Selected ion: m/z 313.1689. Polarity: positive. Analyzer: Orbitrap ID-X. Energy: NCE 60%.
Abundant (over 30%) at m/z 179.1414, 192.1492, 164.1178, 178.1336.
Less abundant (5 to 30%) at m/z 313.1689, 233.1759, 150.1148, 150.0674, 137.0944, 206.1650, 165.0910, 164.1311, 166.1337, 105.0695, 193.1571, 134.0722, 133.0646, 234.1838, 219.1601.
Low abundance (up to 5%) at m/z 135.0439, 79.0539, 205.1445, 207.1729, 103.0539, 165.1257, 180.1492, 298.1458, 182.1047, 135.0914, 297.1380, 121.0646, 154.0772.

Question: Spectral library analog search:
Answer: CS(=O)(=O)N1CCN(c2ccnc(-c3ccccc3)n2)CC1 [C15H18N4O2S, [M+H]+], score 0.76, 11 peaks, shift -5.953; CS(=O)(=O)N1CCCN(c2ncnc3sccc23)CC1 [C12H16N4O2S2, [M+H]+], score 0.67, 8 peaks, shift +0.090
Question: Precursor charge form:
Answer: [M+H]+
Question: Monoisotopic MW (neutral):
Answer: 312.1620
Question: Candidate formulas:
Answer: C14H24N4O2S (-1.2 ppm), C15H30Cl2O2 (-2.1 ppm), C16H25ClN2O2 (+3.7 ppm); 14 CHNOPSFCl formulas within 5 ppm
Question: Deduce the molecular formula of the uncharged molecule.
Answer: C14H24N4O2S
Question: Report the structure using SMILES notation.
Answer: Cc1nc(N2CCN(S(C)(=O)=O)CC2)cc(C(C)(C)C)n1
